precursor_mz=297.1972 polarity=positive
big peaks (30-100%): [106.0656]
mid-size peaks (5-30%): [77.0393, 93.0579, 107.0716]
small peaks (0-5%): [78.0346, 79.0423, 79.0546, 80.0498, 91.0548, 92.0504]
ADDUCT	[M+H]+
FORMULA	C19H24N2O
PRECURSOR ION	C19H25N2O+
SMILES	C(CC(=O)NCC(C)(C)Cc1ccccc1)c1ccncc1
INSTRUMENT	Bruker timsTOF Pro 2
COLLISION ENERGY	60 eV
CCS	175.4
